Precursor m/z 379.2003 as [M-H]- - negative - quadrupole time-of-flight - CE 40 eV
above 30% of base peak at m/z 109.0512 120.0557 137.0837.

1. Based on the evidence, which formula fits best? C19H24N8O
2. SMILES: Cc1cc(C)nc(-n2nc(C)c(CC(=O)NC3(c4nnc[nH]4)CCC3)c2C)n1
